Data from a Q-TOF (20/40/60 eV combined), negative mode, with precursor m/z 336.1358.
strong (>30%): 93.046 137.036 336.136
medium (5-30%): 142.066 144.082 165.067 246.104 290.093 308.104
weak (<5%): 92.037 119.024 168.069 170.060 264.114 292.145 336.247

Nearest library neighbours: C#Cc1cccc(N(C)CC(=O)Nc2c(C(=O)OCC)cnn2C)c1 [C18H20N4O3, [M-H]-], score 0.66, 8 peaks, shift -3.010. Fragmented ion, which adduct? [M-H]-. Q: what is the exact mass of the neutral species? 337.1426. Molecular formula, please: C19H19N3O3. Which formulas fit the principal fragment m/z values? 308.104 C17H14N3O3-; 290.093 C17H12N3O2-; 246.104 C16H12N3-; 165.067 C8H9N2O2-; 144.082 C10H10N-; 142.066 C10H8N-; 137.036 C6H5N2O2-; 93.046 C5H5N2-. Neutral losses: C2H4 (ethylene) to 308.104; C2H6O (ethanol) to 290.093. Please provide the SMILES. CCOC(=O)c1ncccc1NC(=O)Cc1c[nH]c2c(C)cccc12.
